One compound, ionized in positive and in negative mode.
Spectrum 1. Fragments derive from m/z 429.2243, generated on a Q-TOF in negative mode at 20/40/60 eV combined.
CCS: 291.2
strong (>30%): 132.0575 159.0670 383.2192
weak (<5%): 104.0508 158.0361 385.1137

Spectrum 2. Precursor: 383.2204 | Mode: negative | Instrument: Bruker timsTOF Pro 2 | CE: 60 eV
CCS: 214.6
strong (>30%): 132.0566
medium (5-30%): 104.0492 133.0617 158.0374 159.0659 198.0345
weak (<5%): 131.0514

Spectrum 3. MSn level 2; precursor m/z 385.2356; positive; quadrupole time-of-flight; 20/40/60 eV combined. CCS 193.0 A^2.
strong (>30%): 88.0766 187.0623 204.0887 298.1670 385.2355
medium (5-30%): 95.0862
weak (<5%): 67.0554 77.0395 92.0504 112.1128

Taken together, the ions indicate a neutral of 384.2261 from 429.2243 as [M+HCOO]-, 384.2277 from 383.2204 as [M-H]-, 384.2283 from 385.2356 as [M+H]+.
Question: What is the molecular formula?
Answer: C20H28N6O2
Question: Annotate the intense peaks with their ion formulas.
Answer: from the [M-H]- precursor, 159.0659 C8H7N4-, 132.0566 C7H6N3-
Question: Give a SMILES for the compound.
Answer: O=C(NCC1(N2CCOCC2)CCCCC1)Nc1cnn(-c2ccccc2)n1
Question: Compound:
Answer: 1-{[1-(morpholin-4-yl)cyclohexyl]methyl}-3-(2-phenyl-2H-1,2,3-triazol-4-yl)urea
